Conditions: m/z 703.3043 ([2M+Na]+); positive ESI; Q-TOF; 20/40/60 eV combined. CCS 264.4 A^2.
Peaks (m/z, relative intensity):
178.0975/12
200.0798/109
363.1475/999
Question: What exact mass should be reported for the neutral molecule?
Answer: 340.1569
Question: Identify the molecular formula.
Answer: C15H24N4O3S
Question: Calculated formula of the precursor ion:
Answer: C30H48N8NaO6S2+
Question: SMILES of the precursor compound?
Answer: Cc1ccc(NC(=O)CN(C)S(=O)(=O)N2CCCC(C)C2)nc1
Question: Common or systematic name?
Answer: 2-{methyl[(3-methylpiperidin-1-yl)sulfonyl]amino}-N-(5-methylpyridin-2-yl)acetamide
